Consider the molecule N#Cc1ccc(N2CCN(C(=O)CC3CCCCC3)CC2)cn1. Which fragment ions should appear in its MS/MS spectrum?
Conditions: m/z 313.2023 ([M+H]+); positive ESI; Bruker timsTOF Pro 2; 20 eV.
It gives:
strong (>30%): 189.1141 [C10H13N4+] 313.2025 [C18H25N4O+]
medium (5-30%): 97.1011 [C7H13+] 125.0964 [C8H13O+]
Collision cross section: 186.9
